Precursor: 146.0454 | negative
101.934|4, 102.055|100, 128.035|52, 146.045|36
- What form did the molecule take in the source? [M-H]-
- Monoisotopic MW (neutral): 147.0532
- What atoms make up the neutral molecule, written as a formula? C5H9NO4
- Assign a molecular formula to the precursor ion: C5H8NO4-
- Observed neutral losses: H2O (water) to 128.035, CO2 (carbon dioxide) to 102.055
- Assigned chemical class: Carboxylic acids and derivatives / Amino acids, peptides, and analogues
- Which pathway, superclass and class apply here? Amino acids and Peptides; Small peptides
- What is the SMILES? C(N)(CCC(=O)O)C(=O)O
- Compound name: L-glutamic acid
- Instrument: Orbitrap ID-X
- Which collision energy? NCE 20
